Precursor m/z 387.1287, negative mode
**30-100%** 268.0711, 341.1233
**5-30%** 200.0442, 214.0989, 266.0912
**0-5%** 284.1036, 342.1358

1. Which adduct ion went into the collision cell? [M+HCOO]-
2. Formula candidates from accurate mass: C15H17F3N4O2 (+0.4 ppm), C19H25Cl2F (-3.6 ppm), C14H25Cl2FN2O2 (+8.1 ppm), C13H19FN6O2S (+9.0 ppm); 66 CHNOPSFCl formulas within 10 ppm
3. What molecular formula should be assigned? C15H17F3N4O2
4. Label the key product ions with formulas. 341.1233 C15H16F3N4O2-; 268.0711 C12H9F3N3O-; 200.0442 C8H5F3N3-
5. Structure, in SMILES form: CNC(=O)CC1(O)CCCN(c2nc(C(F)(F)F)ccc2C#N)C1
6. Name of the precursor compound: 2-{1-[3-cyano-6-(trifluoromethyl)pyridin-2-yl]-3-hydroxypiperidin-3-yl}-N-methylacetamide
7. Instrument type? Bruker timsTOF Pro 2
8. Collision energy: 20 eV
9. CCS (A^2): 181.4
